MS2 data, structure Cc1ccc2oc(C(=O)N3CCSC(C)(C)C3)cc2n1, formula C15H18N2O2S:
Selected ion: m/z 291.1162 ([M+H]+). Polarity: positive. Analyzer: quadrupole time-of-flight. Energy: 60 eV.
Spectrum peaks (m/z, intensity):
High (> 30 %): [106.0659 134.0608]
Mid (5–30 %): [77.0390 79.0545 104.0503 133.0530 147.0686 160.0762]
Ion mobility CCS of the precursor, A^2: 172.2
